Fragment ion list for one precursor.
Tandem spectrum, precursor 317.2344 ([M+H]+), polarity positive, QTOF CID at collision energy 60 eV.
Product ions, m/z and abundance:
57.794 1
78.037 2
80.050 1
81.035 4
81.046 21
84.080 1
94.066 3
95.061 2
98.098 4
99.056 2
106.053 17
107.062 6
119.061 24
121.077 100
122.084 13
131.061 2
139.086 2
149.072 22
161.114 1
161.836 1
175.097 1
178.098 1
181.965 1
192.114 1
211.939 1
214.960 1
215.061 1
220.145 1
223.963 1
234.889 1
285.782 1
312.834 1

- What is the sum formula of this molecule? C18H28N4O
- Give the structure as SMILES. O=C(C1CCCc2nccn21)N1CCCN(CC2CCC2)CC1
